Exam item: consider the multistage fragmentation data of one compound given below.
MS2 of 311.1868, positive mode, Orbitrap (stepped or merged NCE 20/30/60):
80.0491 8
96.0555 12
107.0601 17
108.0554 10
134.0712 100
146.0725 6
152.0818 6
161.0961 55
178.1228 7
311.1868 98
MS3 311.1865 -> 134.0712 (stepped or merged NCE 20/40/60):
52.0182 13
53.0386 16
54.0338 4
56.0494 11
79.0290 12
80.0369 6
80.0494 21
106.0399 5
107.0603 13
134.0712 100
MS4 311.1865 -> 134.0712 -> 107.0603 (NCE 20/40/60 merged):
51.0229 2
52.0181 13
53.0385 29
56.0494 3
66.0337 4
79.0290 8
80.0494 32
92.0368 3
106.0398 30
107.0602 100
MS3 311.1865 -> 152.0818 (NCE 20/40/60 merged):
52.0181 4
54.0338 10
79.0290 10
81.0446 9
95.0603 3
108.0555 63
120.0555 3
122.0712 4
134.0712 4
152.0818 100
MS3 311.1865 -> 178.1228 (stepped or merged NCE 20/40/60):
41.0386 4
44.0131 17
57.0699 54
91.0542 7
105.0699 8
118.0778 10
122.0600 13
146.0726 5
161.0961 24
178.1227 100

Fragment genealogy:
C18H23N4O+ -(C11H15NO)-> C7H8N3+ -(CHN)-> C6H7N2+
C18H23N4O+ -(C7H7N3)-> C11H16NO+
- Which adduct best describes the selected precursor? [M+H]+
- Give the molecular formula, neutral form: C18H22N4O
- Proposed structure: N(c1ccncn1)C1CN(C(=O)c2ccc(C(C)(C)C)cc2)C1
- Compound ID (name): N-[1-(4-tert-butylbenzoyl)azetidin-3-yl]pyrimidin-4-amine
